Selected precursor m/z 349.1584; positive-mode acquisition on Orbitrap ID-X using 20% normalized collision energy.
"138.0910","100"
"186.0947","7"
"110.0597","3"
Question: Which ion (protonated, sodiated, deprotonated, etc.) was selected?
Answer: [M+H]+
Question: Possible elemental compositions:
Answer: C8H20ClF3N10 (-0.5 ppm), C18H24N2O3S (+1.0 ppm), C12H25N6O2PS (+4.0 ppm); 36 CHNOPSFCl formulas within 5 ppm
Question: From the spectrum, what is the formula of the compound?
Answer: C18H24N2O3S
Question: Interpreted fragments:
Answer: 186.0947 C9H16NOS+, 138.0910 C8H12NO+
Question: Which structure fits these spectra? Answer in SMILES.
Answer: CCOc1ccccc1NC(=O)NCCC(CCO)c1cccs1
